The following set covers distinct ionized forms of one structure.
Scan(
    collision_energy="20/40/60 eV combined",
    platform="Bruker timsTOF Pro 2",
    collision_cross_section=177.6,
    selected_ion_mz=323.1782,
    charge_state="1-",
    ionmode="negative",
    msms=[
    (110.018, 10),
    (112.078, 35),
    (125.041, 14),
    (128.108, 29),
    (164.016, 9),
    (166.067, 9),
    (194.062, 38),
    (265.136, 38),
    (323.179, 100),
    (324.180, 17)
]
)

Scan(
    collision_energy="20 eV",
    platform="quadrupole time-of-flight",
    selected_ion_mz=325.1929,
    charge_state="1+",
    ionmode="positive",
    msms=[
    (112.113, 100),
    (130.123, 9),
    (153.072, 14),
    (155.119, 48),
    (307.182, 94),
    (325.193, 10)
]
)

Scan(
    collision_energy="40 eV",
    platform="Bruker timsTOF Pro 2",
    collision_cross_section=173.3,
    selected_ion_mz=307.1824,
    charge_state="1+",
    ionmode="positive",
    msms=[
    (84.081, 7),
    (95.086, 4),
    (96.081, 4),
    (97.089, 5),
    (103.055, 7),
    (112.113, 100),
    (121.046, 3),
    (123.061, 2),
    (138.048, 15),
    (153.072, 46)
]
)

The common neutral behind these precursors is 324.1855 from 323.1782 as [M-H]-; 324.1856 from 325.1929 as [M+H]+; 324.1857 from 307.1824 as [M+H-H2O]+.
formula	C17H25FN2O3
fragments	from the [M-H]- precursor, 265.136 C14H18FN2O2-, 194.062 C10H9FNO2-, 128.108 C7H14NO-, 125.041 C7H6FO-, 112.078 C6H10NO-
smiles	OC(C)(C)C1CCCN1C(=O)NC(C)c1ccc(F)c(OC)c1
